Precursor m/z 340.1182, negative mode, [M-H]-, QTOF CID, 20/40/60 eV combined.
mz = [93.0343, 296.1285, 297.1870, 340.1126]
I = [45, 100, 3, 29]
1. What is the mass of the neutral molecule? 341.1263
2. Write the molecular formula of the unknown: C19H19NO5
3. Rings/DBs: 11
4. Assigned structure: O=C(O)CC1COCCN1C(=O)c1ccc(Oc2ccccc2)cc1
